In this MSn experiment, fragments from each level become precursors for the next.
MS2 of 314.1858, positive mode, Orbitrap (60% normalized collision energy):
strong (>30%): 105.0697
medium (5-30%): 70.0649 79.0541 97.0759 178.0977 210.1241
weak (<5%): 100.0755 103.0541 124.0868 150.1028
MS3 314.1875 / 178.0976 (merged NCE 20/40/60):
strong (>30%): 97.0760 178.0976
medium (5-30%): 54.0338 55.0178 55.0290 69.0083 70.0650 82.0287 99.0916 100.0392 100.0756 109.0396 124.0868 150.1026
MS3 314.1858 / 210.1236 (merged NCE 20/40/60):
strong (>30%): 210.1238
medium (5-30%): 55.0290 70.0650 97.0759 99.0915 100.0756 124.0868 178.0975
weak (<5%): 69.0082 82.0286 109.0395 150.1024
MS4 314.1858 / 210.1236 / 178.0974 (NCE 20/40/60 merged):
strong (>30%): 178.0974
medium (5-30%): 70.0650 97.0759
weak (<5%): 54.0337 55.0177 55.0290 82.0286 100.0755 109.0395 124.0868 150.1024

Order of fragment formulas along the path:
C18H24N3O2+, minus C9H12O gives C9H12N3O+
C18H24N3O2+, minus C8H8 gives C10H16N3O2+, minus CH4O gives C9H12N3O+
{"adduct": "[M+H]+", "formula": "C18H23N3O2", "smiles": "COCc1cc(=O)n(Cc2ccccc2C)c(N2CCCC2)n1"}
